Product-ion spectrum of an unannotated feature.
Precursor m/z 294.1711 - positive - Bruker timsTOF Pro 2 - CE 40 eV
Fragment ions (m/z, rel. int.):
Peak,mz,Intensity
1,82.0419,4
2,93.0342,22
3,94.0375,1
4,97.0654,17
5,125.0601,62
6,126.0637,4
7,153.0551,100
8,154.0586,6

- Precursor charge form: [M+H]+
- Which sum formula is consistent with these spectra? C16H23NO4
- Can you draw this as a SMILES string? COC(=O)c1oc(CN(CC2CCOC2)C2CC2)cc1C
